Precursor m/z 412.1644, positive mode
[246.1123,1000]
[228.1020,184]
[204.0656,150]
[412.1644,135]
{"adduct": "[M+Na]+", "candidate_formulas": "C16H23N9OS (+1.4 ppm), C23H23N3O3 (+3.2 ppm), C18H29FNO5P (-4.0 ppm); 48 CHNOPSFCl formulas within 5 ppm", "formula": "C23H23N3O3", "rdbe": "14", "smiles": "O=c1c(-c2nc(-c3ccccc3OCC)no2)cn(CCC)c2ccc(C)cc12", "instrument": "Orbitrap ID-X", "collision_energy": "NCE 45"}
